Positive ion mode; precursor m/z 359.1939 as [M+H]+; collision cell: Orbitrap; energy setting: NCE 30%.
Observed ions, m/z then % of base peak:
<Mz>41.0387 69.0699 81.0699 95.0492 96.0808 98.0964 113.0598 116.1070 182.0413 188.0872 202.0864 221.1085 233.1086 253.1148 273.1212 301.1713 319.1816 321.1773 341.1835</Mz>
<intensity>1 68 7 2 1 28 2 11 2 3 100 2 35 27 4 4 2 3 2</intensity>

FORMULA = C18H25F3N2O2
SMILES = C(CNC(=O)N1CC(C(C)(C)O)C1)C(C)c1cccc(C(F)(F)F)c1
